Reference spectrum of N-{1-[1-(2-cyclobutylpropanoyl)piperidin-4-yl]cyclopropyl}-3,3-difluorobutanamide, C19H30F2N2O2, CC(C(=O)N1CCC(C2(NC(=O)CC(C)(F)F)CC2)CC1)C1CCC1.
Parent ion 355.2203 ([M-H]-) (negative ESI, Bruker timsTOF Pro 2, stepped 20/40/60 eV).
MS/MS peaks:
- dominant, > 30 %: 315.208 [C19H27N2O2-] / 335.216 [C19H28FN2O2-] / 355.220 [C19H29F2N2O2-]
- intermediate, 5–30 %: 247.144 [C14H19N2O2-] / 273.198 [C17H25N2O-] / 275.177 [C16H23N2O2-]
- minor, ≤ 5 %: 165.102 [C9H13N2O-]
CCS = 190.5
